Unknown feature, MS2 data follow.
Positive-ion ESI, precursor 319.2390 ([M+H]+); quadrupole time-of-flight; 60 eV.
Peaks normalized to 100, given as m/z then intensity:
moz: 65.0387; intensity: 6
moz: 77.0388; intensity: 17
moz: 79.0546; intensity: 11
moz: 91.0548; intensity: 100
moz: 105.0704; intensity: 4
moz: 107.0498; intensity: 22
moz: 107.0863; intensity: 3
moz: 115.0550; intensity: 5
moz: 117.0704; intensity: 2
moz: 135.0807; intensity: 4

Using [M+H]+, the arithmetic 319.2390 - 1.0073 gives 318.2317 Da for M.
Mass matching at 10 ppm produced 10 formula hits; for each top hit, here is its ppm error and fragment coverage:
C12H30N8S +1.0 ppm, 11%
C19H30N2O2 +3.1 ppm, 100%
C14H31ClN6 +5.8 ppm, 13%
C14H28F2N6 -8.3 ppm, 14%
C24H30 -9.5 ppm, 85%
m/z 107.0498 cannot arise from C24H30, but from C19H30N2O2 it is readily C7H7O+.
C19H30N2O2 accounts for the largest share of fragment intensity and is selected (+3.1 ppm, RDBE 6).
What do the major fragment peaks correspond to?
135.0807 C9H11O+, loss of C10H20N2O
115.0550 C9H7+, loss of C10H24N2O2
107.0498 C7H7O+, loss of C12H24N2O
105.0704 C8H9+, loss of C11H22N2O2
91.0548 C7H7+, loss of C12H24N2O2; benzyl/tropylium
79.0546 C6H7+, loss of C13H24N2O2
77.0388 C6H5+, loss of C13H26N2O2; phenyl
65.0387 C5H5+, loss of C14H26N2O2
Observed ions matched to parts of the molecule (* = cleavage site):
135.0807 *Cc1ccccc1OCC
91.0548 *Cc1ccccc1*
79.0546 *c1ccccc1*
77.0388 *c1ccccc1*
These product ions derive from c1(OCC)ccccc1CN(C)CC(=O)NCC1CCCCC1, molecular formula C19H30N2O2.
Exact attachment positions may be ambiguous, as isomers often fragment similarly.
